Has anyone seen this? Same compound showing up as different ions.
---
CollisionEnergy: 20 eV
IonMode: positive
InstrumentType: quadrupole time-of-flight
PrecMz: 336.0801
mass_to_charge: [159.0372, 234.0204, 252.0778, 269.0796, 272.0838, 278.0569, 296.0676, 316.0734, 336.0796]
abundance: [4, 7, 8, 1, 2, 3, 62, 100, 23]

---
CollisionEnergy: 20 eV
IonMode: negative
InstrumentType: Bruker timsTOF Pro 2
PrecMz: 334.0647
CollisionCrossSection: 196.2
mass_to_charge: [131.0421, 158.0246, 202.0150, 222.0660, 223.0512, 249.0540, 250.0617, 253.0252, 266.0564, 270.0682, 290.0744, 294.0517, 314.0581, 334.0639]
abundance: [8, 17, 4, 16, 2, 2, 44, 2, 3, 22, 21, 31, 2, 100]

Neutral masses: 335.0728 from 336.0801 as [M+H]+; 335.0720 from 334.0647 as [M-H]-.
Q: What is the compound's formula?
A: C15H11F2N3O4
Q: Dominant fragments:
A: from the [M-H]- precursor, 294.0517 C15H8N3O4-; 290.0744 C14H10F2N3O2-; 270.0682 C14H9FN3O2-; 250.0617 C14H8N3O2-; 158.0246 C9H4NO2-
Q: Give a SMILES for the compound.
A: C(F)(F)c1c(C(=O)Nc2ccc3oc(C(=O)O)cc3c2)cnn1C
Q: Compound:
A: 5-[5-(difluoromethyl)-1-methyl-1H-pyrazole-4-amido]-1-benzofuran-2-carboxylic acid
